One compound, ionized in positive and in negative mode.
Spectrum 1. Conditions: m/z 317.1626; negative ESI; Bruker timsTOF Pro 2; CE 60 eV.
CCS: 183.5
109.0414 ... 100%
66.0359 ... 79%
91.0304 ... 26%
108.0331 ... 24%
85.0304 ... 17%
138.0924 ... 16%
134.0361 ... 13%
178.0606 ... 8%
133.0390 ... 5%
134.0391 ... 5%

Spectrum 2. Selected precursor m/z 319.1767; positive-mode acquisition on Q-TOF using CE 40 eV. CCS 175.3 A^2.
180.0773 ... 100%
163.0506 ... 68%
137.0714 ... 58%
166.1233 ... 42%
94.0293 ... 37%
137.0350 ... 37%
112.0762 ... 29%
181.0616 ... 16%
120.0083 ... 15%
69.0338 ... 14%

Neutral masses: 318.1699 from 317.1626 as [M-H]-; 318.1694 from 319.1767 as [M+H]+.
{"formula": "C16H22N4O3", "fragments": "from the [M+H]+ precursor, 180.0773 C8H10N3O2+, 166.1233 C10H16NO+, 163.0506 C8H7N2O2+, 137.0714 C7H9N2O+, 94.0293 C5H4NO+", "smiles": "CC1(C)CN(C(=O)C2CC2)CCN1C(=O)c1cc(C(N)=O)c[nH]1"}
